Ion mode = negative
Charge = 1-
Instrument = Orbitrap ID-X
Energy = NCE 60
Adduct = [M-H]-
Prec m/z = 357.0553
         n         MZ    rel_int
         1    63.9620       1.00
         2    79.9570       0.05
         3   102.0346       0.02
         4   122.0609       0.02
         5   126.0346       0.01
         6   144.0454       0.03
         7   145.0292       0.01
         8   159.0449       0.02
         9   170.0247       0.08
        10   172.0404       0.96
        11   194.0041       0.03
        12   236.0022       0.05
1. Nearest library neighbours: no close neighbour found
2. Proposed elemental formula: C17H14N2O5S
3. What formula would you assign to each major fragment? 236.0022 C10H6NO4S-, 194.0041 C9H6O3S-, 79.9570 O3S-, 63.9620 O2S-
4. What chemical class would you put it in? Naphthalenes / Naphthalene sulfonic acids and derivatives
5. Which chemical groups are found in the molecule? phenol; sulfonic acid; benzene ring
6. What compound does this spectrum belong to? Calmagite
7. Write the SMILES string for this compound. Cc1ccc(O)c(N=Nc2c(O)cc(S(=O)(=O)O)c3ccccc23)c1
